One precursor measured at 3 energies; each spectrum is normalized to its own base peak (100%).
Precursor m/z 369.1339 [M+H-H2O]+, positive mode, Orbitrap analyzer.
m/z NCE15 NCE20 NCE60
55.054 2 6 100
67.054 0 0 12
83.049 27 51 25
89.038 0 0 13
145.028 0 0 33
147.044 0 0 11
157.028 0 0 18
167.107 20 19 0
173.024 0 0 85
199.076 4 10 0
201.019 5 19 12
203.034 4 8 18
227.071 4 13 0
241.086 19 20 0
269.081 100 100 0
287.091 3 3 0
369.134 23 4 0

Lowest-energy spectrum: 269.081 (C16H13O4+) on top. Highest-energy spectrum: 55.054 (C4H7+) on top.
1. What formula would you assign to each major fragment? 269.081 C16H13O4+; 241.086 C15H13O3+; 227.071 C14H11O3+; 203.034 C11H7O4+; 201.019 C11H5O4+; 173.024 C10H5O3+; 167.107 C10H15O2+; 157.028 C10H5O2+
2. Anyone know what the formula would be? C21H22O7
3. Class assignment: Furanocoumarins
4. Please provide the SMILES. O=c1ccc2cc3ccoc3c(OCC(OC(=O)C(C)=CC)C(C)(C)O)c2o1
5. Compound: Tomasin
